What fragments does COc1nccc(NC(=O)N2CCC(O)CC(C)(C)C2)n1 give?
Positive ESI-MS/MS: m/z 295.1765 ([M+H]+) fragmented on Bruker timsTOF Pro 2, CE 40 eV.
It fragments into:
• 108.056  27
• 109.040  18
• 109.102  29
• 124.112  24
• 126.067  64
• 126.128  20
• 127.051  18
• 152.046  100
